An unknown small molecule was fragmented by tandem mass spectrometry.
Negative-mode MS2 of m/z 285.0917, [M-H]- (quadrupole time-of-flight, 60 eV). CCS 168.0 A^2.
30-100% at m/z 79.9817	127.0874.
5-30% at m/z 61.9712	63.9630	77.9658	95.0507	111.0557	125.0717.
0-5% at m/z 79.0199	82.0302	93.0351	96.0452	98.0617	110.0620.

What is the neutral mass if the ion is [M-H]-? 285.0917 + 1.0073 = 286.0990 Da.
Got 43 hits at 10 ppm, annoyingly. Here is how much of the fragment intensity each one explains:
C12H18N2O4S +0.9 ppm, 100%
C9H19FN2O5S -3.1 ppm, 100%
C7H19ClN6O2S +3.9 ppm, 99%
Parsimony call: C12H18N2O4S (+0.9 ppm, RDBE 5) beats C9H19FN2O5S, which covers the fragments equally but needs more heteroatom kinds.
Peak-by-peak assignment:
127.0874 C6H11N2O-, loss of C6H6O3S
125.0717 C6H9N2O-, loss of C6H8O3S
111.0557 C5H7N2O-, loss of C7H10O3S
95.0507 C6H7O-, loss of C6H10N2O3S
82.0302 C4H4NO-, loss of C8H13NO3S
79.9817 H2NO2S-, loss of C12H15NO2
77.9658 NO2S-, loss of C12H17NO2
63.9630 O2S-, loss of C12H17N2O2
61.9712 NOS-, loss of C12H17NO3
Structural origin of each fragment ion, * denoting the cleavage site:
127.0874 *NCC1(C)CCC(=O)N1
125.0717 *NCC1(C)CCC(=O)N1
111.0557 *NCC1(*)CCC(=O)N1
95.0507 *c1cc(C)oc1C
Which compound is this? 2,5-dimethyl-N-[(2-methyl-5-oxopyrrolidin-2-yl)methyl]furan-3-sulfonamide, C12H18N2O4S, SMILES O=S(=O)(NCC1(C)CCC(=O)N1)c1cc(C)oc1C.
